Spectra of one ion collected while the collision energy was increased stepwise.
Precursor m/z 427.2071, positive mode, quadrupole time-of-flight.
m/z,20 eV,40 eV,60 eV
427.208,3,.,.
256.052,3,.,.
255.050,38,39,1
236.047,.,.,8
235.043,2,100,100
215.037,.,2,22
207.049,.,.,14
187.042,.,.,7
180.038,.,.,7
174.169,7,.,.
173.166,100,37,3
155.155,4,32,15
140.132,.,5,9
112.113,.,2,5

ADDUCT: [M+H]+
FRAGMENTS: 255.050 C10H6F3N4O+; 173.166 C9H21N2O+; 155.155 C9H19N2+
FORMULA: C19H25F3N6O2
SMILES: CC1CN(CC(C)(C)O)CCN1C(=O)Nc1ccn(-c2ncccc2C(F)(F)F)n1
